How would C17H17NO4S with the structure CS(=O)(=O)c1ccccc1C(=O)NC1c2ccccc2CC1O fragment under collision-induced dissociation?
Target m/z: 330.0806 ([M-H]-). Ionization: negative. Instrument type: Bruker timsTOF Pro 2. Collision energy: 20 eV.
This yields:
Tall, 30-100%: 174.0559; 180.9966; 330.0806. Medium, 5-30%: 78.9861; 146.0610; 148.0771; 155.0170; 248.1079; 312.0693. Short, 0-5%: 156.0452.
Collision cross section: 175.3
